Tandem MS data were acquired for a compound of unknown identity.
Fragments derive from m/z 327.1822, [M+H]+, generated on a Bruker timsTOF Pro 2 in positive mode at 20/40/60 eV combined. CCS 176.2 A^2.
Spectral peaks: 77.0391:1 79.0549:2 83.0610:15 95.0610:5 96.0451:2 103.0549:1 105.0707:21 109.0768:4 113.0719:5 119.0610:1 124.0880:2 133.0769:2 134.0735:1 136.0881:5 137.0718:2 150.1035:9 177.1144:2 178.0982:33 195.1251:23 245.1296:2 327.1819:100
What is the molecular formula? C18H22N4O2
Common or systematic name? N-[(2R,3R)-2-(1-methyl-1H-imidazol-5-yl)-6-oxopiperidin-3-yl]-2-(4-methylphenyl)acetamide
Can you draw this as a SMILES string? Cc1ccc(CC(=O)NC2CCC(=O)NC2c2cncn2C)cc1
